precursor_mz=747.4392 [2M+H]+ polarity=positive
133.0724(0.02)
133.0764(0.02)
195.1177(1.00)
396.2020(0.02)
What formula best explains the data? C24H27N3O. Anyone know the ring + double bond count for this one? 13. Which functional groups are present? amide; secondary amine; benzene ring; pyridine. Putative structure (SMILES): Cc1cc(C)cc(-c2ccc(CNCCC(=O)NCc3ccccn3)cc2)c1. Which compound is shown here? 3-[({3',5'-dimethyl-[1,1'-biphenyl]-4-yl}methyl)amino]-N-[(pyridin-2-yl)methyl]propanamide. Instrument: Bruker timsTOF Pro 2. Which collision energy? 60 eV. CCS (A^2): 286.5.
